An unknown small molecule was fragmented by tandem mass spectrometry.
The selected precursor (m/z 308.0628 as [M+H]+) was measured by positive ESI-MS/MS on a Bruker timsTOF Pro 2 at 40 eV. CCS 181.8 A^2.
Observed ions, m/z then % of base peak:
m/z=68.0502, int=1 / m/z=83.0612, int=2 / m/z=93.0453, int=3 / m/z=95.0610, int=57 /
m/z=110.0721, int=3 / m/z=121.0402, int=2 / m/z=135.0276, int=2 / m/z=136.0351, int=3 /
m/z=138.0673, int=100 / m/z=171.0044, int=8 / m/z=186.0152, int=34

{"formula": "C14H14ClN3OS", "groups": "amide, thiophene, aryl chloride", "smiles": "Cc1cnc(C(=O)NC2CCCc3sc(Cl)cc32)cn1", "name": "N-(2-chloro-4,5,6,7-tetrahydro-1-benzothiophen-4-yl)-5-methylpyrazine-2-carboxamide"}
